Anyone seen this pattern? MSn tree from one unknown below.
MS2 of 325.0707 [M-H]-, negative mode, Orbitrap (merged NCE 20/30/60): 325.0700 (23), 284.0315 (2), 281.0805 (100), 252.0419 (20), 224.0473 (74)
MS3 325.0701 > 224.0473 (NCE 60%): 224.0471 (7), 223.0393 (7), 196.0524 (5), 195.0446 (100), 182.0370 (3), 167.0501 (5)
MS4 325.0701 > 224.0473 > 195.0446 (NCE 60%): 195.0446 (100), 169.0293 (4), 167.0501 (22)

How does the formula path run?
C18H13O6- -(C4H5O3)-> C14H8O3- -(CHO)-> C13H7O2-
- Top-ranked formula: C18H14O6
- What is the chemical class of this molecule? Anthracenes / Anthracenecarboxylic acids and derivatives
- Please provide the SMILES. CCCc1c(C(=O)O)cc2c(c1O)C(=O)c1c(O)cccc1C2=O
